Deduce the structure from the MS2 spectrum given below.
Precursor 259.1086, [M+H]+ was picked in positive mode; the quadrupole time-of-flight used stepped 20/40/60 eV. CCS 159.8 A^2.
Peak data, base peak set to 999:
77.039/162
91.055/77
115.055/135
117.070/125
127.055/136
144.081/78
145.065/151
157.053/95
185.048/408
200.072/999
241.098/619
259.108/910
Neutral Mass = 258.1004
Neutral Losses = H2O (water) to 241.098
Diagnostic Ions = 77.039 = phenyl
Formula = C14H14N2O3
Rdbe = 9
Smiles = CNC(=O)c1cc(Oc2cccc(O)c2C)ccn1
